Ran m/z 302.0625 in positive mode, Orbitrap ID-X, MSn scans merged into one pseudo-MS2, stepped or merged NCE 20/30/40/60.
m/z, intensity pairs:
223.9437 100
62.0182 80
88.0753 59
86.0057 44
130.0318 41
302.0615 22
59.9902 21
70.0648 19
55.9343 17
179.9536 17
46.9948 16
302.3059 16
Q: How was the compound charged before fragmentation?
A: [M+H]+
Q: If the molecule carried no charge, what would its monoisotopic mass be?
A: 301.0555
Q: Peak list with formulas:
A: 130.0318 C5H8NOS+; 88.0753 C4H10NO+; 86.0057 C3H4NS+
Q: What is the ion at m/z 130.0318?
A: C5H8NOS+
Q: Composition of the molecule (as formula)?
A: C11H15N3O3S2
Q: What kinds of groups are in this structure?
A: aniline nitrogen, sulfonamide, benzene ring, morpholine
Q: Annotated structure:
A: NS(=O)(=O)c1ccc(NC(=S)N2CCOCC2)cc1
